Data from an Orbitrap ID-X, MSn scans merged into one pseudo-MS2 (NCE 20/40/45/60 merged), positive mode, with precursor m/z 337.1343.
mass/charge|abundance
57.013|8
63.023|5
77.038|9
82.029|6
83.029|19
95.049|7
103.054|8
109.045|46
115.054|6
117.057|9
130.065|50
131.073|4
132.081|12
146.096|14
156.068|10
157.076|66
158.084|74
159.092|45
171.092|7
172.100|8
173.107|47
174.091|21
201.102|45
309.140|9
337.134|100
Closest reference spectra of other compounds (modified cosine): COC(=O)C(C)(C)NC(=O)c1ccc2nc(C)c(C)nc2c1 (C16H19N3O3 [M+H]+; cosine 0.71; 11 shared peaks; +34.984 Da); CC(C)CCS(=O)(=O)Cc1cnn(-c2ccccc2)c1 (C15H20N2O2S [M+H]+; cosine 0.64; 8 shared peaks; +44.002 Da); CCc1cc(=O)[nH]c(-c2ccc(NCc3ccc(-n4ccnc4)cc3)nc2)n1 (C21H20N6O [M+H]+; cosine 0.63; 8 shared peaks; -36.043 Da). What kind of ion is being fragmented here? [M+H]+. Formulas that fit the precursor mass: C20H17FN2O2 (-1.1 ppm), C10H23F3N4OS2 (+1.4 ppm), C23H16N2O (+2.3 ppm), C17H18F2N2O3 (-4.5 ppm); 32 CHNOPSFCl formulas within 5 ppm. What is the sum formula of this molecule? C20H17FN2O2. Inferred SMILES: c1cc(CC(=O)N2CCc3cc(-c4cc(C)no4)ccc32)ccc1F. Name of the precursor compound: 2-(4-FLUOROPHENYL)-1-[5-(3-METHYL-1,2-OXAZOL-5-YL)-2,3-DIHYDRO-1H-INDOL-1-YL]ETHAN-1-ONE.
